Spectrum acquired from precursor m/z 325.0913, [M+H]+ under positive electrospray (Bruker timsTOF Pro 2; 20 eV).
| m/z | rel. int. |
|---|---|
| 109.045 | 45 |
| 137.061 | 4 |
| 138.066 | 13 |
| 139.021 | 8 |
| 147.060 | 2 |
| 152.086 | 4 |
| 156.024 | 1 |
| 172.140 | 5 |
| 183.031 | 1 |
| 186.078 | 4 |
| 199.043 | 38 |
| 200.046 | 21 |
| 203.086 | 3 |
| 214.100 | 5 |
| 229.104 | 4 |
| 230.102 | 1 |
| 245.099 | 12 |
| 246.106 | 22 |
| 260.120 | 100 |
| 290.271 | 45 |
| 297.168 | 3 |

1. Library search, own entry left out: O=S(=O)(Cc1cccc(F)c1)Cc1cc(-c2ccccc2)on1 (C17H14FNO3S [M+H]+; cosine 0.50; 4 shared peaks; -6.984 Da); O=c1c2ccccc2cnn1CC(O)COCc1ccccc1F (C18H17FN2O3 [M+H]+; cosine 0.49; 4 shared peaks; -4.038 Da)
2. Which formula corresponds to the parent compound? C16H17FO4S
3. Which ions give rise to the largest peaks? 199.043 C9H11O3S+, 138.066 C8H10O2+, 109.045 C7H6F+
4. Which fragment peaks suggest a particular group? 109.045 = fluorobenzyl
5. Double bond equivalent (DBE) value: 8
6. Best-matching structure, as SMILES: COc1cc(C)c(S(=O)(=O)Cc2ccccc2F)cc1OC
